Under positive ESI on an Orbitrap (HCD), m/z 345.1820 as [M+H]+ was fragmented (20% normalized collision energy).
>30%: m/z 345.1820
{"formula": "C20H20N6"}
